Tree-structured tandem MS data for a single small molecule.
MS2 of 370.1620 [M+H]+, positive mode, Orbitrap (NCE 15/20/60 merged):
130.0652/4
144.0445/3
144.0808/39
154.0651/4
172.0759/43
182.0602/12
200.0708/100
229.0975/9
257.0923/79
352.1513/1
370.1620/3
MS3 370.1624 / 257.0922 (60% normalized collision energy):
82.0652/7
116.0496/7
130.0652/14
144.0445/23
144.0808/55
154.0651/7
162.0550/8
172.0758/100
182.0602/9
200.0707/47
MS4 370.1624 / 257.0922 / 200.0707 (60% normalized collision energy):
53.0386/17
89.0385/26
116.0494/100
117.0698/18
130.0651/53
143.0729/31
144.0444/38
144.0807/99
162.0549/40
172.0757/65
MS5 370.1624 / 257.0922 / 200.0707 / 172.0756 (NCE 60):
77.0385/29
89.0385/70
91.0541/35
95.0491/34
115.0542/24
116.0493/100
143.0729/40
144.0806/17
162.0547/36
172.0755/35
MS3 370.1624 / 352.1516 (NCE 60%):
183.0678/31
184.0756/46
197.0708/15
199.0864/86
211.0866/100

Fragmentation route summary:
C17H20N7O3+, minus C3H7N5 gives C14H13N2O3+, minus C2H3NO gives C12H10NO2+, minus CO gives C11H10NO+
C17H20N7O3+, minus H2O gives C17H18N7O2+
Q: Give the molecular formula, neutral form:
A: C17H19N7O3
Q: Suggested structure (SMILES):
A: C(C(=O)NCCn1ncnn1)N1C(=O)c2ccccc2N2C(=O)CCC12C
